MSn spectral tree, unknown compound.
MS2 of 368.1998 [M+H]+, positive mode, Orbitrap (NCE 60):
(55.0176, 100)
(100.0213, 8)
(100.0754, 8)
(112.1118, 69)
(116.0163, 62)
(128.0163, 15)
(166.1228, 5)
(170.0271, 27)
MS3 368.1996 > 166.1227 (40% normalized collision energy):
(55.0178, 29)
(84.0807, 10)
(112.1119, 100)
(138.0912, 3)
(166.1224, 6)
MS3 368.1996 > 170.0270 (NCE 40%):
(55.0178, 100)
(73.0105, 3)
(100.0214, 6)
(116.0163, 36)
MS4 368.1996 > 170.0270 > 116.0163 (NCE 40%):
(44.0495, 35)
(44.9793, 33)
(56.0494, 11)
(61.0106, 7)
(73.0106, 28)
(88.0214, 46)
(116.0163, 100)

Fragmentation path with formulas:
C18H30N3O3S+ -(C8H14N2O2S)-> C10H16NO+
C18H30N3O3S+ -(C11H22N2O)-> C7H8NO2S+ -(C3H2O)-> C4H6NOS+
Suggest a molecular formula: C18H29N3O3S
Q: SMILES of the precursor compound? Cc1csc(=O)n1CCC(=O)N1CCC(CCN2CCOCC2)CC1
